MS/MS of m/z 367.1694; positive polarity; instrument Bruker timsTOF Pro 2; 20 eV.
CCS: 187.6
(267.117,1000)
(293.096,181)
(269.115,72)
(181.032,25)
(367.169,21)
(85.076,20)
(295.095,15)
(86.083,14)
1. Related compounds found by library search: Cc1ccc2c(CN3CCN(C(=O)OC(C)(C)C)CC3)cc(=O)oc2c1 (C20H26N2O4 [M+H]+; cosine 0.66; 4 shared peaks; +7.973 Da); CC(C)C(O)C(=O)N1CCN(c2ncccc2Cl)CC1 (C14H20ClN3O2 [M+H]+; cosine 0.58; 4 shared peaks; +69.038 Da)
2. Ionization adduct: [M+H]+
3. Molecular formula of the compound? C18H26N2O4S
4. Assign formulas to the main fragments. 293.096 C14H17N2O3S+, 267.117 C13H19N2O2S+
5. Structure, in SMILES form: CC(C)COC(=O)N1CCN(S(=O)(=O)c2ccc3c(c2)CCC3)CC1
